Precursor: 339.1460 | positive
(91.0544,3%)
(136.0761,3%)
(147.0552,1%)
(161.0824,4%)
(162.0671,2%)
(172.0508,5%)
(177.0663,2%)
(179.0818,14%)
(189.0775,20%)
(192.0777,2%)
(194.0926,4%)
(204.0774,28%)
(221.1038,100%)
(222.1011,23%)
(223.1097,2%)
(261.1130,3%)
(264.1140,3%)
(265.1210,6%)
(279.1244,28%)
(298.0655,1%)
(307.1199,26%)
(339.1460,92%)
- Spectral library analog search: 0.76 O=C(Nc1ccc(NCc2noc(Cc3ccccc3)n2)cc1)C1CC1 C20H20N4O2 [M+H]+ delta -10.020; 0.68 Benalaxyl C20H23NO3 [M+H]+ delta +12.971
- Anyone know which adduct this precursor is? [M+H]+
- Composition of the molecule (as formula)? C18H18N4O3
- Proposed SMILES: COC(=O)Nc1cccc(NCc2noc(Cc3ccccc3)n2)c1
- Instrument: Bruker timsTOF Pro 2
- Which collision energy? 20 eV
- CCS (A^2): 187.5
